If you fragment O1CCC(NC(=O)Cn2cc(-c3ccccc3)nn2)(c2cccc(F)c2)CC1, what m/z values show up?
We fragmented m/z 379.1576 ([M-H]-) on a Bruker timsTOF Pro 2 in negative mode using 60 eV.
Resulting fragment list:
# DOMINANT (above 30% of base peak)
101.040	116.051
# INTERMEDIATE (5-30%)
117.048	144.057	173.073
# MINOR (below 5%)
89.040	95.030	103.056	128.051	130.066	210.072
CCS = 192.7
